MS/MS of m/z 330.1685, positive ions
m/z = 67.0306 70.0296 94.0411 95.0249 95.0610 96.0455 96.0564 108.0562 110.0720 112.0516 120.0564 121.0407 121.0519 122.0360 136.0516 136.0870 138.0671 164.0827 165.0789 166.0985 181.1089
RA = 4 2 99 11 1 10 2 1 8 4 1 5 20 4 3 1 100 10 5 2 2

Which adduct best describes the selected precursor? [M+H]+. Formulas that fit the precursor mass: C15H19N7O2 (+3.6 ppm), C12H23N7O2S (-6.6 ppm), C12H20F5N5 (-8.1 ppm); 37 CHNOPSFCl formulas within 10 ppm. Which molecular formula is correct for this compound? C15H19N7O2. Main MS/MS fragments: 138.0671 C6H8N3O+; 121.0519 C5H5N4+; 94.0411 C4H4N3+. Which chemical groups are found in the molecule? amide, piperazine, pyrimidine. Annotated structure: CCOc1ccnc(N2CCN(C(=O)c3nccnc3N)CC2)n1. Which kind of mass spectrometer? Bruker timsTOF Pro 2. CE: 60 eV.
